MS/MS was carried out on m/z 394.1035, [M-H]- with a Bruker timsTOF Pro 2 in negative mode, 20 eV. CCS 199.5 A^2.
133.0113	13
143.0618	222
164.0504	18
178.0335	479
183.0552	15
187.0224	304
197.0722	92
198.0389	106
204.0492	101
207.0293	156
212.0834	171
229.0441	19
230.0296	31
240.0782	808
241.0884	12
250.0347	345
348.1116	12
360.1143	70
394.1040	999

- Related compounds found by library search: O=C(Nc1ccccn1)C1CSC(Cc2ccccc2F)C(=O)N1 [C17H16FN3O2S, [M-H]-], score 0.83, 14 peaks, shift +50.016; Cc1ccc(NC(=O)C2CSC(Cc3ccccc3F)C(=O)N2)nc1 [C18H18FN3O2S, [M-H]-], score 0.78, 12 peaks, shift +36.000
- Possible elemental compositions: C15H18ClN7O4 (-0.3 ppm), C21H18FN3O2S (+1.0 ppm), C9H27ClN7O2PS2 (+3.5 ppm); 168 CHNOPSFCl formulas within 10 ppm
- What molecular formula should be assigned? C21H18FN3O2S
- Peak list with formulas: 250.0347 C12H9FNO2S-, 240.0782 C13H10N3O2-, 187.0224 C11H7OS-, 178.0335 C9H8NOS-, 143.0618 C9H7N2-
- Can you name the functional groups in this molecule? amide, lactam, thioether, benzene ring, pyridine, aryl fluoride
- Putative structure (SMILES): O=C(Nc1ccc2ccccc2n1)C1CSC(Cc2ccccc2F)C(=O)N1
- Name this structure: 6-[(2-fluorophenyl)methyl]-5-oxo-N-(quinolin-2-yl)thiomorpholine-3-carboxamide
